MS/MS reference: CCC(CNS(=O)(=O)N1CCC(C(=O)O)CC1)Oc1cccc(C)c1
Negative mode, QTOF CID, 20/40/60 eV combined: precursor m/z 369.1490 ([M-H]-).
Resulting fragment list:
small, 0-5%:
92.025 [C6H4O-]
large, 30-100%:
369.149 [C17H25N2O5S-]	128.072 [C6H10NO2-]	107.049 [C7H7O-]	261.091 [C10H17N2O4S-]
